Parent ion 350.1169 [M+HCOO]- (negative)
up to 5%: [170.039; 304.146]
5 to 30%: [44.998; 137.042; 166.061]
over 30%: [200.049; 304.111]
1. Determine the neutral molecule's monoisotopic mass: 305.1198
2. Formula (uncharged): C15H19N3O2S
3. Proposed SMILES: CNC(=O)Cn1c(CO)cnc1SCc1ccccc1C
4. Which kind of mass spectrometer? Orbitrap ID-X
5. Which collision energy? 15% (normalized)
